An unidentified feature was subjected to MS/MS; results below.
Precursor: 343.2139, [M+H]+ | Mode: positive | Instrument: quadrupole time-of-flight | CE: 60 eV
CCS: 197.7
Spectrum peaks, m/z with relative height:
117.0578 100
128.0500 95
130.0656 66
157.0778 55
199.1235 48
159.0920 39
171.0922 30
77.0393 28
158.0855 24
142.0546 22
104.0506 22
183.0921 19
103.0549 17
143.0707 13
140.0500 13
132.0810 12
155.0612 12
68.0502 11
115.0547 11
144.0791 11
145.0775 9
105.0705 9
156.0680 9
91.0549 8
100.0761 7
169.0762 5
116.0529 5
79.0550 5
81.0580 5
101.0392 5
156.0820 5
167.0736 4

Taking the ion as [M+H]+, the neutral mass is 343.2139 - 1.0073 = 342.2066 Da.
32 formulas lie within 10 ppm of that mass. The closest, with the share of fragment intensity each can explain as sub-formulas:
C19H26N4O2 +3.1 ppm, 95%
C12H23FN10O +7.6 ppm, 71%
C24H26N2 -8.7 ppm, 92%
C19H26N4O2 explains m/z 100.0761 as C5H10NO+, a fragment for which C24H26N2 has no subformula.
Most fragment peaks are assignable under C19H26N4O2, so it is kept (+3.1 ppm, RDBE 9).
Proposed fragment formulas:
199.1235 C13H15N2+, loss of C6H12N2O2
171.0922 C11H11N2+, loss of C8H16N2O2
159.0920 C10H11N2+, loss of C9H16N2O2
158.0855 C10H10N2+, loss of C9H17N2O2
157.0778 C10H9N2+, loss of C9H18N2O2
142.0546 C9H6N2+, loss of C10H21N2O2
128.0500 C9H6N+, loss of C10H21N3O2
104.0506 C7H6N+, loss of C12H21N3O2
77.0393 C6H5+, loss of C13H22N4O2; phenyl
Product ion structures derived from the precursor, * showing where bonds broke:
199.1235 *Cc1cn(-c2ccccc2)nc1C(C)C
159.0920 *Cc1cn(-c2ccccc2)nc1*
158.0855 *Cc1cn(-c2ccccc2)nc1*
157.0778 *Cc1cn(-c2ccccc2)nc1*
Annotation: COC1CNC(C(=O)NCc2cn(-c3ccccc3)nc2C(C)C)C1, C19H26N4O2
Why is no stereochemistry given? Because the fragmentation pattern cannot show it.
